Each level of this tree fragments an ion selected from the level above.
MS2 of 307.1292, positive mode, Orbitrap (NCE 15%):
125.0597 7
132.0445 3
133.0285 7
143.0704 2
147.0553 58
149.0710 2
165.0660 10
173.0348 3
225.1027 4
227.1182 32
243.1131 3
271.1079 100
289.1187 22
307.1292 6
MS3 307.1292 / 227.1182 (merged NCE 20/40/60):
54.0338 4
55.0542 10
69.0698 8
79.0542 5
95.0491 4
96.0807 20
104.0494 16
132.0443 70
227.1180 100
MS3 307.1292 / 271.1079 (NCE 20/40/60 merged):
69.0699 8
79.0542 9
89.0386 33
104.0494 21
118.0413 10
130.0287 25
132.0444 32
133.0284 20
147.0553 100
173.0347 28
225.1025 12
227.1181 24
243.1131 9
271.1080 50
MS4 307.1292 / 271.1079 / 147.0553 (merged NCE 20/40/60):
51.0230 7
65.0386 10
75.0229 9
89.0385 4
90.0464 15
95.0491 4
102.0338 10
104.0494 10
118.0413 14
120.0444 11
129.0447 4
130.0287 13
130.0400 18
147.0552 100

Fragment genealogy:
C15H19N2O5+, minus CH4O4 gives C14H15N2O+
C15H19N2O5+, minus H4O2 gives C15H15N2O3+, minus C7H8O2 gives C8H7N2O+
Adduct	[M+H]+
Formula	C15H18N2O5
Class	Benzoic acids and derivatives
Name	IDE1
Smiles	O=C(O)CCCCCC(=O)NN=Cc1ccccc1C(=O)O
